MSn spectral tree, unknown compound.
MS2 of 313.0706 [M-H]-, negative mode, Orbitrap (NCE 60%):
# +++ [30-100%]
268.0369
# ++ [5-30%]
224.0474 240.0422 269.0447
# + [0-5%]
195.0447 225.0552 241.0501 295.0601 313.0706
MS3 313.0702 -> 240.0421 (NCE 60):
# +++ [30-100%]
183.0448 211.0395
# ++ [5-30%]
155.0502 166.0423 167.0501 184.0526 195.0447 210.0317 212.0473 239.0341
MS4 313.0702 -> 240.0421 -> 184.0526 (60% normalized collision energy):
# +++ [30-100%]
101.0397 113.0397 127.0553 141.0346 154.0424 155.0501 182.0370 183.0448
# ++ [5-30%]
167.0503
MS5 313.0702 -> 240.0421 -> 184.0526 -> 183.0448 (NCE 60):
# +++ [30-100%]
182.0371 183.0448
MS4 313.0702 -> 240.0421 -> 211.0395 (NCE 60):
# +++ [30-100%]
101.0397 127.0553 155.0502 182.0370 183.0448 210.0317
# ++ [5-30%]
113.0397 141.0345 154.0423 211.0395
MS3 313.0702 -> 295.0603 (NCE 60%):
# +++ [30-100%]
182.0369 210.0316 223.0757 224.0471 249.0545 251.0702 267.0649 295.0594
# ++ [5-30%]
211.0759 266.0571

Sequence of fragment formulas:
C17H13O6- -(C3H5O2)-> C14H8O4- -(C2O2)-> C12H8O2- -(H)-> C12H7O2-
C17H13O6- -(C3H5O2)-> C14H8O4- -(CHO)-> C13H7O3-
C17H13O6- -(H2O)-> C17H11O5-
1. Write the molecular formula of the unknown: C17H14O6
2. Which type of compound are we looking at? Anthracenes / Anthraquinones
3. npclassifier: Polyketides; Polycyclic aromatic polyketides
4. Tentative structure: CC(O)Cc1cc(O)c2c(c1)C(=O)c1cc(O)cc(O)c1C2=O
5. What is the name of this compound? 1,3,8-trihydroxy-6-[(2S)-2-hydroxypropyl]anthracene-9,10-dione
